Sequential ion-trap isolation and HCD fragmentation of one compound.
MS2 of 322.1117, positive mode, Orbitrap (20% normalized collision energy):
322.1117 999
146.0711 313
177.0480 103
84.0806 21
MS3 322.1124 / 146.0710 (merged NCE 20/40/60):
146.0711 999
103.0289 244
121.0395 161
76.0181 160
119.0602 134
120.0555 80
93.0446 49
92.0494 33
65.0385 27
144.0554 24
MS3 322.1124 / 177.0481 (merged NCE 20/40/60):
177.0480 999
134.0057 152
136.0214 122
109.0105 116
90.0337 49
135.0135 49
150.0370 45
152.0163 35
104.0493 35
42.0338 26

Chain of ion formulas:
C17H16N5S+, minus C9H8N2S gives C8H8N3+
C17H16N5S+, minus C8H7N3 gives C9H9N2S+
What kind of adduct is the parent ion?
[M+H]+
Formula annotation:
C17H15N5S
Which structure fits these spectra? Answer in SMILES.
N#Cc1cccc(N2CCN(c3nsc4ccccc34)CC2)n1
